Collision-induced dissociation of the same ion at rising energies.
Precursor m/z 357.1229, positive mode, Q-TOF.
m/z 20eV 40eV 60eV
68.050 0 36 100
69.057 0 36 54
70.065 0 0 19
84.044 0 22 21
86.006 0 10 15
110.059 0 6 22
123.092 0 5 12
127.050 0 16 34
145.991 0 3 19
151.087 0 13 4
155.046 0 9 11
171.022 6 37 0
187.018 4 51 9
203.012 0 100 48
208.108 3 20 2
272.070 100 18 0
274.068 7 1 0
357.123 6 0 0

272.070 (C10H14N3O4S+) rules the low-energy spectrum, and 68.050 (C4H6N+) rules the high-energy one.
{"adduct": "[M+H]+", "fragments": "272.070 C10H14N3O4S+, 203.012 C6H7N2O4S+, 171.022 C6H7N2O2S+, 151.087 C8H11N2O+, 127.050 C5H7N2O2+, 123.092 C7H11N2+, 110.059 C6H8NO+, 86.006 C3H4NS+", "formula": "C14H20N4O5S", "smiles": "Cn1cc(S(=O)(=O)N2CCCC2C(=O)NC2CC2)c(=O)n(C)c1=O"}
